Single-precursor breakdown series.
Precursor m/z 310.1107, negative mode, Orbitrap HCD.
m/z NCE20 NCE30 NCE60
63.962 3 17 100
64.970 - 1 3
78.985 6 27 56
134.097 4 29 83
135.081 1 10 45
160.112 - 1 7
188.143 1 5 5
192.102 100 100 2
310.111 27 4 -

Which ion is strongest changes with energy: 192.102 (C11H14NO2-) at the low end, 63.962 (O2S-) at the high end.
Question: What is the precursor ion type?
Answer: [M-H]-
Question: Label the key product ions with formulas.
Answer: 192.102 C11H14NO2-, 135.081 C9H11O-, 134.097 C9H12N-, 78.985 CH3O2S-, 63.962 O2S-
Question: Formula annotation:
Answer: C15H21NO4S
Question: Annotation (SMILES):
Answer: CC(C)c1ccc(OCC(=O)NC2CCS(=O)(=O)C2)cc1
